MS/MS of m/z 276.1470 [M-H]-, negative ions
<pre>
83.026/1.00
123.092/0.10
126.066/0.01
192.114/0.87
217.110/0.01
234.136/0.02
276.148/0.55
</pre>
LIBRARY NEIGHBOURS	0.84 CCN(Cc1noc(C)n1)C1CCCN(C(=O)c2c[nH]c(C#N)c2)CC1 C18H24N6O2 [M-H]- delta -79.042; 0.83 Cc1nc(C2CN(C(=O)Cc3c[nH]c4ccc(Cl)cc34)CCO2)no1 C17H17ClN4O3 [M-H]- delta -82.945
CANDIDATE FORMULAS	C13H19N5O2 (+1.4 ppm), C8H19F4N5O (+6.1 ppm), C12H23NO6 (+6.3 ppm); 8 CHNOPSFCl formulas within 10 ppm
FORMULA	C13H19N5O2
FRAGMENTS	192.114 C10H14N3O-; 123.092 C7H11N2-; 83.026 C3H3N2O-
NAME	3-tert-butyl-N-[1-(5-methyl-1,2,4-oxadiazol-3-yl)ethyl]-1H-pyrazole-4-carboxamide
SMILES	C(C)(C)(C)c1n[nH]cc1C(=O)NC(C)c1noc(C)n1
INSTRUMENT	Bruker timsTOF Pro 2
COLLISION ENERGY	20 eV
CCS	174.4
